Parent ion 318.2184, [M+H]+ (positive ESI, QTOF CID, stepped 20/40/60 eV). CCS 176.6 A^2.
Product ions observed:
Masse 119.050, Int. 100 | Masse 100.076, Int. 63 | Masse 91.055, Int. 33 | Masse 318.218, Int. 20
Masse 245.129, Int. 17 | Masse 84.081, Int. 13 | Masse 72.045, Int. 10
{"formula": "C18H27N3O2", "smiles": "O=C(NC1CCN(C(=O)N(CC)CC)CC1)c1ccccc1C", "name": "N,N-diethyl-4-(2-methylbenzamido)piperidine-1-carboxamide"}
